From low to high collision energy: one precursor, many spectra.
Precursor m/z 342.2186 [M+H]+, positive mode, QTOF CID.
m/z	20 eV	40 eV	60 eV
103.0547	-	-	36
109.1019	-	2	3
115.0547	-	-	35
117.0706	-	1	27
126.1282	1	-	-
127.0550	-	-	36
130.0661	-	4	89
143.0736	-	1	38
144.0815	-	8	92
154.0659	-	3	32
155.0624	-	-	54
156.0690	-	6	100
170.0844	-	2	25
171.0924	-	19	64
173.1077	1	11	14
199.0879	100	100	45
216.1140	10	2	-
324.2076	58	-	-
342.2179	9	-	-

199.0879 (C12H11N2O+) dominates at low energy and 156.0690 (C10H8N2+) at high energy.
formula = C20H27N3O2
smiles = Cc1ccc(C(=O)NCCC2CCCCC2O)cc1-c1cnn(C)c1
